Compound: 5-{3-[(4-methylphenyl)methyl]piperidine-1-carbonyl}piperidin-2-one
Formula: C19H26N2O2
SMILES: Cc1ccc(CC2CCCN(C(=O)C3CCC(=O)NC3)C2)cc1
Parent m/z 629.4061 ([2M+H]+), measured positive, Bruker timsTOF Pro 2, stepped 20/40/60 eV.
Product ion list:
Tall [30-100%]: 315.207 [C19H27N2O2+]
Medium [5-30%]: 190.159 [C13H20N+] / 286.181 [C18H24NO2+]
Short [0-5%]: 142.085 [C7H12NO2+] / 202.160 [C14H20N+] / 244.171 [C16H22NO+] / 298.184 / 629.407
Collision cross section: 246.1
